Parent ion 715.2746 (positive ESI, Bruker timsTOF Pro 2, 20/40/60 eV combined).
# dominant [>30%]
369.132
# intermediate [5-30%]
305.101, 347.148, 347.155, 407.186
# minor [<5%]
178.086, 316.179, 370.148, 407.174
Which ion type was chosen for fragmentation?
[2M+Na]+
So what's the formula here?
C20H18N4O2
Q: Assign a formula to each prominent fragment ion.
369.132 C20H18N4NaO2+
Structural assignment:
c1cc(CN(C(=O)c2n[nH]c3ccccc3c2=O)C(C)C)ccc1C#N
